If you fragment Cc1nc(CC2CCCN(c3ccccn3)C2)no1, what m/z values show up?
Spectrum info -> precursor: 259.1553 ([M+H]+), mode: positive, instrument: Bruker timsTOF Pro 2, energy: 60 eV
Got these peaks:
77.0399 (18), 78.0351 (100), 79.0428 (9), 79.0553 (9), 80.0505 (20), 94.0658 (14), 106.0657 (10), 107.0618 (49), 117.0579 (9), 119.0614 (18), 121.0770 (26), 131.0628 (23), 132.0688 (15), 133.0767 (26), 145.0771 (19), 147.0926 (10), 157.0775 (16), 158.0812 (10), 173.1081 (14)
